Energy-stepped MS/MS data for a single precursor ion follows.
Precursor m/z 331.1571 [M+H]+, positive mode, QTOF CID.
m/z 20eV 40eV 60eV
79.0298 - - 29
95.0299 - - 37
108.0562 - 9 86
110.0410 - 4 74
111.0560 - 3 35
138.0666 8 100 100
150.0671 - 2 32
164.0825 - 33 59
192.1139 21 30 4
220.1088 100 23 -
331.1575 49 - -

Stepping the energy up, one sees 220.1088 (C11H14N3O2+) lose its lead to 138.0666 (C6H8N3O+).
fragments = 220.1088 C11H14N3O2+; 138.0666 C6H8N3O+; 110.0410 C6H5FN+; 108.0562 C5H6N3+; 95.0299 C6H4F+
formula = C17H19FN4O2
smiles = COc1nccnc1N1CCC(C(=O)Nc2cccc(F)c2)CC1
name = N-(3-fluorophenyl)-1-(3-methoxypyrazin-2-yl)piperidine-4-carboxamide
